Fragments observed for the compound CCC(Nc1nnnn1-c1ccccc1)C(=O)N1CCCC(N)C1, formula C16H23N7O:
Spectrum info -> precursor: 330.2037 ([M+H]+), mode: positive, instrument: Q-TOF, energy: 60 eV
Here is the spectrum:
84.0819 29 C5H10N+
92.0507 31 C6H6N+
93.0579 48 C6H7N+
118.0538 30
132.0695 54
133.0649 100 C9H9O+
158.0722 28
174.1034 39
Ion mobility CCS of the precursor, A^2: 180.1
